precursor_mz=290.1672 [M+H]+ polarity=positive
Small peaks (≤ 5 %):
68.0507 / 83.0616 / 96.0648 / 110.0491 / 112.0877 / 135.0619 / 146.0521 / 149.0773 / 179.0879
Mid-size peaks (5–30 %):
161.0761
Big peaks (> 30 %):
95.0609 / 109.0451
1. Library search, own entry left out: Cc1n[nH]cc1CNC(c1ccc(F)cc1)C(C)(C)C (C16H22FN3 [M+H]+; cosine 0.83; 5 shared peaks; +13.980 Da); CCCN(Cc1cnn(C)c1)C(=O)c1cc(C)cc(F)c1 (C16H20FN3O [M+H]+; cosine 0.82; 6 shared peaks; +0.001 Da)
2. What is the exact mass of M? 289.1590
3. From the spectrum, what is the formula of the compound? C16H20FN3O
4. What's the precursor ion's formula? C16H21FN3O+
5. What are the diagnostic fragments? 109.0451 = fluorobenzyl
6. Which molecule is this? 4-(3-fluorophenyl)-3-methyl-N-[(4-methyl-1H-imidazol-2-yl)methyl]butanamide
7. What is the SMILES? Cc1c[nH]c(CNC(=O)CC(C)Cc2cccc(F)c2)n1
8. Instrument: Bruker timsTOF Pro 2
9. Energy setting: 40 eV
10. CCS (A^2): 163.1
